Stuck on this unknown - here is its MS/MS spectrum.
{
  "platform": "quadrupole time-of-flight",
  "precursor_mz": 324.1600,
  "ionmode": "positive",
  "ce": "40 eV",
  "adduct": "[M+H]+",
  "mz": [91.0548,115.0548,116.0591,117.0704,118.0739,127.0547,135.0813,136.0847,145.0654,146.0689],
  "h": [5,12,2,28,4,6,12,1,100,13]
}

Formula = C20H21NO3
Smiles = COc1cc(CC(=O)NC(C)c2cc3ccccc3o2)ccc1C
Name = N-[1-(1-benzofuran-2-yl)ethyl]-2-(3-methoxy-4-methylphenyl)acetamide
